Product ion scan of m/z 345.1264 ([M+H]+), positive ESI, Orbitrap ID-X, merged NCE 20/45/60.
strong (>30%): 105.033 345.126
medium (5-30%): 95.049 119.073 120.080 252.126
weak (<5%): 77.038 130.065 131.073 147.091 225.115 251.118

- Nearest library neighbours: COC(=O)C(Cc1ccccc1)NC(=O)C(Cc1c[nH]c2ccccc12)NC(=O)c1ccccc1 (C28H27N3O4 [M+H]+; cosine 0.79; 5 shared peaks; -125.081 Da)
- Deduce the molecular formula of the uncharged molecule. C18H20N2O3S
- Precursor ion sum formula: C18H21N2O3S+
- Structure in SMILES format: CCS(=O)(=O)Nc1ccc2c(c1)CN(C(=O)c1ccccc1)CC2
